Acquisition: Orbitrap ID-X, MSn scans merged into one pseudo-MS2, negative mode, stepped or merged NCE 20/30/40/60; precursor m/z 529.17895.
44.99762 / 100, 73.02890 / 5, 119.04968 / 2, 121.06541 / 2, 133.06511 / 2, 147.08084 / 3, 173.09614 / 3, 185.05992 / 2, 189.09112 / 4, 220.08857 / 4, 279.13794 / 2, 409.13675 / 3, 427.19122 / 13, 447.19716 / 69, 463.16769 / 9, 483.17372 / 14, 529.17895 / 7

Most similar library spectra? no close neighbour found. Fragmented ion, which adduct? [M+HCOO]-. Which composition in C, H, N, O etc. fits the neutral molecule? C25H31ClF2O5. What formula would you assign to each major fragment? 483.17372 C25H30ClF2O5-; 447.19716 C25H29F2O5-; 44.99762 CHO2-. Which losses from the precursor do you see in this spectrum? CH2O2 (formic acid from the adduct) to 483.17372. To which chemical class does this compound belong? Steroids and steroid derivatives / Pregnane steroids. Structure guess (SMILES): CCC(=O)OC1(C(=O)CCl)C(C)CC2C3CC(F)C4=CC(=O)C=CC4(C)C3(F)C(O)CC21C. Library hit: Halobetasol propionate.
